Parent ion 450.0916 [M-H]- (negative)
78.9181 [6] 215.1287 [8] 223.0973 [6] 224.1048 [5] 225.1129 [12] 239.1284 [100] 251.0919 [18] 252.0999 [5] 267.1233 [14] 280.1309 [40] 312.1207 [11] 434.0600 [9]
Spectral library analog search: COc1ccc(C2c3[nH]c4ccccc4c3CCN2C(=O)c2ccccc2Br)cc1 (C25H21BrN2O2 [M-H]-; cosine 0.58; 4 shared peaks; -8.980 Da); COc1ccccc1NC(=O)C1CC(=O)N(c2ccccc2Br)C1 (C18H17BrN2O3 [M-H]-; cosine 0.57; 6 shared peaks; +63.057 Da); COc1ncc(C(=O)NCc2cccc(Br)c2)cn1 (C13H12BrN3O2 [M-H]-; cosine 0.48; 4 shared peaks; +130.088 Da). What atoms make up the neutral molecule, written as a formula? C22H22BrN5O. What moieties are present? aniline nitrogen, benzene ring, pyrimidine, aryl bromide. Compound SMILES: c1cc(C(C)(C)C)ccc1-c1nc2nc(CNc3ccc(Br)cc3)cc(=O)n2[nH]1. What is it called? 5-{[(4-BROMOPHENYL)AMINO]METHYL}-2-(4-TERT-BUTYLPHENYL)-4H,7H-[1,2,4]TRIAZOLO[1,5-A]PYRIMIDIN-7-ONE. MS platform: Orbitrap ID-X. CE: 60% (normalized).
